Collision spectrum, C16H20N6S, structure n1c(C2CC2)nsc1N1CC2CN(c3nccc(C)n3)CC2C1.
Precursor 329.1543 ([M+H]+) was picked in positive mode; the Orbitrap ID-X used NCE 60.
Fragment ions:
m/z=136.0868, ab=100, ann=C7H10N3+
m/z=160.0868, ab=82, ann=C9H10N3+
m/z=127.0323, ab=77, ann=C5H7N2S+
m/z=174.1025, ab=59, ann=C10H12N3+
m/z=172.0868, ab=49, ann=C10H10N3+
m/z=100.0214, ab=45
m/z=44.0495, ab=43, ann=C2H6N+
m/z=122.0711, ab=37, ann=C6H8N3+
m/z=68.0493, ab=32, ann=C4H6N+
m/z=230.1401, ab=17
m/z=76.0214, ab=14
m/z=192.0589, ab=14, ann=C9H10N3S+
m/z=110.0711, ab=14, ann=C5H8N3+
m/z=82.0650, ab=11, ann=C5H8N+
m/z=71.0602, ab=9
m/z=94.0650, ab=8, ann=C6H8N+
